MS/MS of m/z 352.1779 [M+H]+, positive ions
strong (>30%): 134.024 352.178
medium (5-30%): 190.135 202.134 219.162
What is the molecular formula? C19H21N5O2. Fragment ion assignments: 219.162 C12H19N4+; 190.135 C11H16N3+; 134.024 C7H4NO2+. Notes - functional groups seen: amide; nitrile; pyrrolidine; furan. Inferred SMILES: Cc1oc(C#N)cc1C(=O)N1CC(c2nc(C3CC3)n[nH]2)C(C2CC2)C1. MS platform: Bruker timsTOF Pro 2. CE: 20/40/60 eV combined. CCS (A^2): 189.3.
